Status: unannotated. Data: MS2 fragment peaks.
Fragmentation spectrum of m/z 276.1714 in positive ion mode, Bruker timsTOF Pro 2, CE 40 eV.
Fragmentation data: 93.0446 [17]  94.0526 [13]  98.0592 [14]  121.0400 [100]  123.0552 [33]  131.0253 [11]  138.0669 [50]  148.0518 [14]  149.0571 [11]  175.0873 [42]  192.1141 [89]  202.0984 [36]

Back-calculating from [M+H]+, 276.1714 - 1.0073 yields a neutral mass of 275.1641 Da.
Searched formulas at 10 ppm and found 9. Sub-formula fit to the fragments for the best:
C15H21N3O2 +2.7 ppm, 100%
C13H26NO3P -3.3 ppm, 60%
C14H26ClNO2 -3.9 ppm, 60%
C10H22ClN7 +5.8 ppm, 86%
C8H18FN9O +8.3 ppm, 68%
The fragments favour C15H21N3O2 (+2.7 ppm; RDBE 7).
Main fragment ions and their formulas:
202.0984 C11H12N3O+, loss of C4H10O
192.1141 C10H14N3O+, loss of C5H8O
175.0873 C10H11N2O+, loss of C5H11NO
138.0669 C6H8N3O+, loss of C9H14O
123.0552 C6H7N2O+, loss of C9H15NO
121.0400 C6H5N2O+, loss of C9H17NO
93.0446 C5H5N2+, loss of C10H17NO2
Observed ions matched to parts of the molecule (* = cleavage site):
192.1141 *Nc1ccc(C(=O)NCC2CC2)cn1
175.0873 *c1ccc(C(=O)NCC2CC2)cn1
138.0669 *NC(=O)c1ccc(N*)nc1
93.0446 *Nc1ccc(*)cn1
The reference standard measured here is N-(cyclopropylmethyl)-6-(2,2-dimethylpropanamido)pyridine-3-carboxamide, C15H21N3O2, CC(C)(C)C(=O)Nc1ccc(C(=O)NCC2CC2)cn1.
